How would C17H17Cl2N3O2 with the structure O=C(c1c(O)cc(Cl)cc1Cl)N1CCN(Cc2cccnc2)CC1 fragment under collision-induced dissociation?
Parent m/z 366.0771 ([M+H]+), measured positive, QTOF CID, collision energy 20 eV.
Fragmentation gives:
178.134[100] [C10H16N3+]
94.065[95] [C6H8N+]
366.078[55] [C17H18Cl2N3O2+]
85.076[6] [C4H9N2+]
188.951[4] [C7H3Cl2O2+]
